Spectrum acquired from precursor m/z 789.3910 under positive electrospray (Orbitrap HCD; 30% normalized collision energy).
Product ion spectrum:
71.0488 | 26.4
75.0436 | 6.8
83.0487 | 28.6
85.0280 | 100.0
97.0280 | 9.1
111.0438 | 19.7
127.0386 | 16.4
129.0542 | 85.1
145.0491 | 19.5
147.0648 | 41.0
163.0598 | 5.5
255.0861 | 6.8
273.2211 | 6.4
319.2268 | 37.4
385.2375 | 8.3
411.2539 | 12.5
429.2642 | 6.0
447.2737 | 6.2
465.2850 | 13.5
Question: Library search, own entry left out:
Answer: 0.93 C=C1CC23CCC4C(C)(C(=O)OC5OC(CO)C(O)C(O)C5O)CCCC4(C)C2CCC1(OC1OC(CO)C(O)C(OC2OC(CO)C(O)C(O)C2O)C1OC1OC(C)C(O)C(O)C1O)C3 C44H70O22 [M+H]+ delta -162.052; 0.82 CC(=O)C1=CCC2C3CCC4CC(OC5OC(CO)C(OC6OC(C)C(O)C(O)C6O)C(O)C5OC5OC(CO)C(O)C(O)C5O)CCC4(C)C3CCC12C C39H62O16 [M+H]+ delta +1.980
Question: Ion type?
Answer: [M+H]+
Question: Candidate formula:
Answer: C38H60O17
Question: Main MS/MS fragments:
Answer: 319.2268 C20H31O3+; 147.0648 C6H11O4+; 145.0491 C6H9O4+; 129.0542 C6H9O3+; 111.0438 C6H7O2+; 85.0280 C4H5O2+; 83.0487 C5H7O+; 71.0488 C4H7O+
Question: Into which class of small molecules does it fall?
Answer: Lipids and lipid-like molecules > Prenol lipids
Question: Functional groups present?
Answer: ester, alcohol, glycoside
Question: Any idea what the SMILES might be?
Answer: C1(C)OC(OC2C(OC34CCC5C(CCC6C(C)(C(=O)OC7OC(CO)C(O)C(O)C7O)CCCC56C)(CC3=C)C4)OC(CO)C(O)C2O)C(O)C(O)C1O
Question: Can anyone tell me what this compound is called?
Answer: Dulcoside A
Question: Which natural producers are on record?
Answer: Stevia rebaudiana
